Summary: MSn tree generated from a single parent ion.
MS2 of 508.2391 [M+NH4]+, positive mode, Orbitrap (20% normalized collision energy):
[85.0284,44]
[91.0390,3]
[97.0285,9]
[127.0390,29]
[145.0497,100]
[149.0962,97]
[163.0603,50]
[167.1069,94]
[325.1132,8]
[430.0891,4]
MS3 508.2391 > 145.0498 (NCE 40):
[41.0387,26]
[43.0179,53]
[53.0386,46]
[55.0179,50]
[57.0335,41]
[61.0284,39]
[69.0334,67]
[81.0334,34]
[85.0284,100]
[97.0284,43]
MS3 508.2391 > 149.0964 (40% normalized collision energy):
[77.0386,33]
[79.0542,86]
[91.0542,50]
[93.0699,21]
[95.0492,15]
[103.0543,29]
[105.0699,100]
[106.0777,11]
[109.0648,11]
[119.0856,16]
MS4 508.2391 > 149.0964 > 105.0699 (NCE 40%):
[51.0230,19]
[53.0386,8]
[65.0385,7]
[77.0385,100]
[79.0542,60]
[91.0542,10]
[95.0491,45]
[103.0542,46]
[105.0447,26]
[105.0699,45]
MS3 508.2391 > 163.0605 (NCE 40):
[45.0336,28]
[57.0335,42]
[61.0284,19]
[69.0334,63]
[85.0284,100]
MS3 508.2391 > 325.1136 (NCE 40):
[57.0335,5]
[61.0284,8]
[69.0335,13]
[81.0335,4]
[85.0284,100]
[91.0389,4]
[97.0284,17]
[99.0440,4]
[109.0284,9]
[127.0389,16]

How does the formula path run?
C22H38NO12+ -(C16H29NO8)-> C6H9O4+
C22H38NO12+ -(C12H25NO11)-> C10H13O+ -(C2H4O)-> C8H9+
C22H38NO12+ -(C16H27NO7)-> C6H11O5+
C22H38NO12+ -(C10H17NO2)-> C12H21O10+
- From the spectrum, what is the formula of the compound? C22H34O12
- Class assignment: Carbohydrates and carbohydrate conjugates
- Molecular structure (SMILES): CC1=C(C(=O)OC2OC(COC3OC(CO)C(O)C(O)C3O)C(O)C(O)C2O)C(C)(C)CC=C1
- Assigned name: jasminoside R
